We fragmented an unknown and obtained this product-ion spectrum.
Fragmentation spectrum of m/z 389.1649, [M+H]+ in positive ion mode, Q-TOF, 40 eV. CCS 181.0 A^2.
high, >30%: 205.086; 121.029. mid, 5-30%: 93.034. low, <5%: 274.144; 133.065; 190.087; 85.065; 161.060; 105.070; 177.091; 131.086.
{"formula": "C19H24N4O3S", "smiles": "Cc1nsc(N2CCN(C(=O)c3cccc(OCC4CCCO4)c3)CC2)n1"}
